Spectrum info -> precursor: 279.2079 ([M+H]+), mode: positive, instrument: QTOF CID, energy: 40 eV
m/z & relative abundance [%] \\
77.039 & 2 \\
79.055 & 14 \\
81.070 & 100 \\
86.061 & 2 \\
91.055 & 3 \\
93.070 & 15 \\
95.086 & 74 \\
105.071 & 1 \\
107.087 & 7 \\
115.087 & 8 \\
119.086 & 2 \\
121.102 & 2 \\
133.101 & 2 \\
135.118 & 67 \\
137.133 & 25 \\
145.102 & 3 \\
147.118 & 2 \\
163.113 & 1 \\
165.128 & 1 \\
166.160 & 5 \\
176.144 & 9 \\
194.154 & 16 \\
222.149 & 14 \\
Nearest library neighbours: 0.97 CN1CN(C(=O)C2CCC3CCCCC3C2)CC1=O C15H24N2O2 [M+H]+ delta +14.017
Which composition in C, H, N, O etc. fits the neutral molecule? C16H26N2O2
Which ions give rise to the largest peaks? 135.118 C10H15+, 95.086 C7H11+, 81.070 C6H9+
Proposed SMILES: CCN1CN(C(=O)C2CCC3CCCCC3C2)CC1=O
